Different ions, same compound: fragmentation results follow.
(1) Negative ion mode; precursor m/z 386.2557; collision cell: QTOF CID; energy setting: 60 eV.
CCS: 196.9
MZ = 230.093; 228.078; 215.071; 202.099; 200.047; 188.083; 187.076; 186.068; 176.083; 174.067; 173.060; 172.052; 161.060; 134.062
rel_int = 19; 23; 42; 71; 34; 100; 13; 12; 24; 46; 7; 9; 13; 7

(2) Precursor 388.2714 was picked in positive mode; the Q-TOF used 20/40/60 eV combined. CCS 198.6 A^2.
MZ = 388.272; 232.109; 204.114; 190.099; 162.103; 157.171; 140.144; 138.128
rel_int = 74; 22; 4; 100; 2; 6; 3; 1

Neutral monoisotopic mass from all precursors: 387.2630 from 386.2557 as [M-H]-, 387.2641 from 388.2714 as [M+H]+.
formula: C21H33N5O2
fragments: from the [M+H]+ precursor, 232.109 C12H14N3O2+; 204.114 C11H14N3O+; 190.099 C10H12N3O+; 157.171 C9H21N2+
smiles: n1c(C)c2c(C)c(CCC(=O)NCC3CCN(CC(C)C)C3)c(=O)[nH]c2n1C
